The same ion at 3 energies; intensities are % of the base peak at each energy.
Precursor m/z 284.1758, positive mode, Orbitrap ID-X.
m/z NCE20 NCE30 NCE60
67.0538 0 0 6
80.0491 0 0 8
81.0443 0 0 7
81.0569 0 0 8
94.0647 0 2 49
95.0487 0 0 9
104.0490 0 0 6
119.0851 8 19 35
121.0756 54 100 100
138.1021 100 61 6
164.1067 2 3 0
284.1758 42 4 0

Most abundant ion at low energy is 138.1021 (C7H12N3+); at high energy it is 121.0756 (C7H9N2+).
What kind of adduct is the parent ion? [M+H]+
Top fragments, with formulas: 138.1021 C7H12N3+; 121.0756 C7H9N2+; 119.0851 C9H11+; 94.0647 C6H8N+
Proposed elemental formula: C17H21N3O
Structure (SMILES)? CCc1cccc(CC(=O)NC2CCc3[nH]ncc3C2)c1
